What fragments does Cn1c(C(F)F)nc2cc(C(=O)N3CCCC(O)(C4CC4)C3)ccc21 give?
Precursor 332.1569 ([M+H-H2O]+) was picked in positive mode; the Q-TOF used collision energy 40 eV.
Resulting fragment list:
dominant [above 30% of base peak]: 209.0537 [C10H7F2N2O+]
intermediate [5-30%]: 130.0531 [C8H6N2+] 181.0575 [C9H7F2N2+]
